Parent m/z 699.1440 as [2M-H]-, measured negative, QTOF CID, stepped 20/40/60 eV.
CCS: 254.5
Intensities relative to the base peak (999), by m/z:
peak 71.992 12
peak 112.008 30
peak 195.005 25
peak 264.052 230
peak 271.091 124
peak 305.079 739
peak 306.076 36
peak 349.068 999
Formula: C16H18N2O3S2
Smiles: O=C(O)c1csc(CNC(=O)C2(c3cccs3)CCCCC2)n1
